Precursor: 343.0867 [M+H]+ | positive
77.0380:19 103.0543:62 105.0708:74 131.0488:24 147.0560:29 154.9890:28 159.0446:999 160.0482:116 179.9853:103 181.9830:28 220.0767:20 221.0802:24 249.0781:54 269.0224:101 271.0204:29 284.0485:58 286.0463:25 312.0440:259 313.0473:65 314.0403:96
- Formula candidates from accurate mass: C15H22Cl2F2S (+2.0 ppm), C11H20ClF4O3P (+5.7 ppm), C18H15ClN2O3 (+6.7 ppm), C10H16ClF5N2O3 (+7.2 ppm); 104 CHNOPSFCl formulas within 10 ppm
- Composition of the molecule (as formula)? C18H15ClN2O3
- Which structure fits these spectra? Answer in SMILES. CNC(=O)c1cc(NC(=O)c2oc3ccccc3c2C)ccc1Cl
- Instrument: Bruker timsTOF Pro 2
- CE: 40 eV
- Collision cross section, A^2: 185.0
